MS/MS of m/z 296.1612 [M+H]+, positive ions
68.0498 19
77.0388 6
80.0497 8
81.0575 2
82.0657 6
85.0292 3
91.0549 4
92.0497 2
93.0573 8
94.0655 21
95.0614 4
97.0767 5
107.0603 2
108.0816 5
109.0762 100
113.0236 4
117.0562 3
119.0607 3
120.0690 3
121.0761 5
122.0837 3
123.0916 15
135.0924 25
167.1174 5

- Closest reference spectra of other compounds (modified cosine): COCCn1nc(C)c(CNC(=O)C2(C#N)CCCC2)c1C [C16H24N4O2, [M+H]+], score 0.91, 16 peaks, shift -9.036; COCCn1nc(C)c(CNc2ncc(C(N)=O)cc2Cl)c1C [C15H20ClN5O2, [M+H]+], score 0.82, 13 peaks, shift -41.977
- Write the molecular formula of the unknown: C14H21N3O4
- Can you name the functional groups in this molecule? carboxylic acid, amide, methoxy, pyrazole
- Which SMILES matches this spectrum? COCCn1nc(C)c(CNC(=O)C2CC2C(=O)O)c1C
- MS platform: Bruker timsTOF Pro 2
- Which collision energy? 60 eV
- Collision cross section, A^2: 174.2
